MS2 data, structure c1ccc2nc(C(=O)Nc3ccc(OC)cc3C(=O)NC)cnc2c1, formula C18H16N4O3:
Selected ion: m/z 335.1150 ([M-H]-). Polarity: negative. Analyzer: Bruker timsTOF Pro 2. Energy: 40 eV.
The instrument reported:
102.0358:12 106.0306:2 129.0463:12 132.0338:3 134.0252:22 163.0517:6 168.0572:7 173.0340:3 190.0390:92 191.0465:100 262.0639:10 263.0713:6 288.0657:5 301.0733:28 302.0821:29 320.0915:6
